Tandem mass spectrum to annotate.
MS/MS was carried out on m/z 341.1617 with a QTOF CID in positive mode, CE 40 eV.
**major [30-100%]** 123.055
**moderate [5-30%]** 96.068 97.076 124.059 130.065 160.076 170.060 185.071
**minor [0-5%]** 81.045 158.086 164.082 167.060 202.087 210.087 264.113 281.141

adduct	[M+H]+
formula	C18H20N4O3
smiles	COC(=O)C(Cc1c[nH]c2ccccc12)NC(=O)c1cc(C)nn1C
name	methyl 2-[(1,3-dimethyl-1H-pyrazol-5-yl)formamido]-3-(1H-indol-3-yl)propanoate
